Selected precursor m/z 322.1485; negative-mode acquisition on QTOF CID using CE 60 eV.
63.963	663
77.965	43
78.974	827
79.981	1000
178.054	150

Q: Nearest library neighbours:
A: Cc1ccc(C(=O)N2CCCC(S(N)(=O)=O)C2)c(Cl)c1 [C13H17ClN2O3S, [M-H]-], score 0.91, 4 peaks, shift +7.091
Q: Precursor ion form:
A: [M-H]-
Q: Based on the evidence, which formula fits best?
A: C17H25NO3S
Q: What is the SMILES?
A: Cc1ccccc1C(NS(=O)(=O)CC1CCOCC1)C1CC1
Q: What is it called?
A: N-[cyclopropyl(2-methylphenyl)methyl]-1-(oxan-4-yl)methanesulfonamide
